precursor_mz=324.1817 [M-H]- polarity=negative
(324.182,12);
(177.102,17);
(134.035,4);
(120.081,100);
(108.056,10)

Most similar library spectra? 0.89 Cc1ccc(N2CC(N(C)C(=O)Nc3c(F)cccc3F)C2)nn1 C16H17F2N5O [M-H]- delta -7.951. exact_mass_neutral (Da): 325.1903. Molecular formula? C18H23N5O. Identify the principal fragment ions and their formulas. 177.102 C10H13N2O-; 120.081 C8H10N-; 108.056 C5H6N3-. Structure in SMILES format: Cc1cc(C)cc(NC(=O)N(C)C2CN(c3ccc(C)nn3)C2)c1. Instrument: Orbitrap ID-X. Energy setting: NCE 30.
